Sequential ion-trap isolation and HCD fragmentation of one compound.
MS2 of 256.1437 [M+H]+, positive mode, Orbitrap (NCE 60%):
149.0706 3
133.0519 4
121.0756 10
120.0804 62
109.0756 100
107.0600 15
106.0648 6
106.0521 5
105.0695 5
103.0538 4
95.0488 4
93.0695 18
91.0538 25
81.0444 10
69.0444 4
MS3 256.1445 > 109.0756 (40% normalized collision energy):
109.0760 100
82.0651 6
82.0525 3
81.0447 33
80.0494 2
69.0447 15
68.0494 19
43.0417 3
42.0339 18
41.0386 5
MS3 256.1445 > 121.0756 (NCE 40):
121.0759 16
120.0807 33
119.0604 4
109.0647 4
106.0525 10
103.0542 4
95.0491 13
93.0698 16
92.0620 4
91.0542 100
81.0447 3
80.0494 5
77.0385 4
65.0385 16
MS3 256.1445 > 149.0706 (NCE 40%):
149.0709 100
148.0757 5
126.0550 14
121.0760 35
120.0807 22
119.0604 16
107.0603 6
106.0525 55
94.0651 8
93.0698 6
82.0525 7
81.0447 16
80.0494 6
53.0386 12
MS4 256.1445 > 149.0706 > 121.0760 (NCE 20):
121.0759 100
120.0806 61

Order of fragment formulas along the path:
C15H18N3O+ -(C9H9NO)-> C6H9N2+
C15H18N3O+ -(C8H9NO)-> C7H9N2+
C15H18N3O+ -(C7H9N)-> C8H9N2O+ -(CO)-> C7H9N2+
Anyone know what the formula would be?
C15H17N3O
Canonical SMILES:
Cc1ccccc1NC(=O)Cn1ccnc1C1CC1
